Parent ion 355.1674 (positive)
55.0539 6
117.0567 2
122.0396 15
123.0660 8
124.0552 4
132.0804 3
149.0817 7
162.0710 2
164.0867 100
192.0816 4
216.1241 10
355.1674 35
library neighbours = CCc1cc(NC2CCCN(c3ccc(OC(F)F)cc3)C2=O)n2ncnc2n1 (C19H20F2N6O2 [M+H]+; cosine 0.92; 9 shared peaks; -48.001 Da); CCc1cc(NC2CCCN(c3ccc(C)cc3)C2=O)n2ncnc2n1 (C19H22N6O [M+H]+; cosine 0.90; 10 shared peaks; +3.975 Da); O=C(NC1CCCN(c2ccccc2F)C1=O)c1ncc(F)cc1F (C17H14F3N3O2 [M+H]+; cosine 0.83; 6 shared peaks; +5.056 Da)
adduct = [M+H]+
neutral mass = 354.1604
formula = C18H19FN6O
fragments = 216.1241 C11H14N5+; 164.0867 C10H11FN+; 149.0817 C7H9N4+; 122.0396 C7H5FN+; 55.0539 C4H7+
smiles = CCc1cc(NC2CCCN(c3ccccc3F)C2=O)n2ncnc2n1
name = 3-({5-ethyl-[1,2,4]triazolo[1,5-a]pyrimidin-7-yl}amino)-1-(2-fluorophenyl)piperidin-2-one
instrument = Orbitrap ID-X
collision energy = stepped or merged NCE 20/45/60
